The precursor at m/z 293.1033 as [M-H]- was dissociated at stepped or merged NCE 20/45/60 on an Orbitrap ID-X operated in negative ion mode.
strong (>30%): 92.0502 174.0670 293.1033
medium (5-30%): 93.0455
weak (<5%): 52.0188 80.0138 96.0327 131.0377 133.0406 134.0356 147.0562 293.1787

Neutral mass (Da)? 294.1117
The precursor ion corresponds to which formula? C16H13N4O2-
Assign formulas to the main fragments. 174.0670 C9H8N3O-, 92.0502 C6H6N-
Formula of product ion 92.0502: C6H6N-
Precursor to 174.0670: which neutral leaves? C7H5NO
Anyone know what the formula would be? C16H14N4O2
How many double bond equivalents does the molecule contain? 12
Functional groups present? amide; benzene ring; pyridine; pyrazole
Putative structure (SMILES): Cc1[nH]n(-c2ccccn2)c(=O)c1C(=O)Nc1ccccc1
Any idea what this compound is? DMT1 blocker 1
